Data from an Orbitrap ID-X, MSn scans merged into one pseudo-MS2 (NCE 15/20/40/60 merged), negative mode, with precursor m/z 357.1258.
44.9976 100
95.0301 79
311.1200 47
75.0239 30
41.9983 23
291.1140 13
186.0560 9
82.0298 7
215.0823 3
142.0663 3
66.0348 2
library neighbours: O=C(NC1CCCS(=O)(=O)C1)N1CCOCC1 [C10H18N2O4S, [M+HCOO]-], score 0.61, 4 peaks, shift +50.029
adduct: [M+HCOO]-
neutral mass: 312.1274
candidate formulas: C18H17FN2O2 (+0.6 ppm), C10H18F6N2O2 (+1.1 ppm), C20H21ClO (-1.6 ppm), C15H18F2N2O3 (-3.0 ppm); 21 CHNOPSFCl formulas within 5 ppm
formula: C18H17FN2O2
diagnostic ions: 41.9983 = cyanate
smiles: O=C(NCC1CC(=O)N(c2ccccc2)C1)c1ccccc1F
